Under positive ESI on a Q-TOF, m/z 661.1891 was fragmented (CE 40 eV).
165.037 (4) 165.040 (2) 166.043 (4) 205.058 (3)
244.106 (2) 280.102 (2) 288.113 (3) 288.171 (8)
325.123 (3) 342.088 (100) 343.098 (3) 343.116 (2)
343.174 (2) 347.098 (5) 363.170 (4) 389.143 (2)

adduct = [2M+Na]+
formula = C15H17N3O3S
smiles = CSc1ccc(C)c(C(=O)N2CCOCC2c2ncon2)c1
name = 4-[2-methyl-5-(methylsulfanyl)benzoyl]-3-(1,2,4-oxadiazol-3-yl)morpholine
